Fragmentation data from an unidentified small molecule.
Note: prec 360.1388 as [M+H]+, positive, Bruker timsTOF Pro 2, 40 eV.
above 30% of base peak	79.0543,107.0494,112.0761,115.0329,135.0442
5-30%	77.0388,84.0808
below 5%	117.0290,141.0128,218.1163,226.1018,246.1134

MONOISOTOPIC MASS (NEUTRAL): 359.1304
Can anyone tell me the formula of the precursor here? C18H22N3O3S+
Peak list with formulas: 135.0442 C8H7O2+, 115.0329 C4H7N2S+, 112.0761 C6H10NO+, 107.0494 C7H7O+, 84.0808 C5H10N+, 79.0543 C6H7+, 77.0388 C6H5+
Assign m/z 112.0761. C6H10NO+
What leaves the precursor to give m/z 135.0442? C10H15N3OS
Structurally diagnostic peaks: 84.0808 = tetrahydropyridinium (piperidine type)
What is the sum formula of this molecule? C18H21N3O3S
Sum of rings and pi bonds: 10
What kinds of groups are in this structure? amide, piperidine, furan, thiazole
Structural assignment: Cc1csc(NC(=O)C2CCN(C(=O)C3CC3c3ccco3)CC2)n1
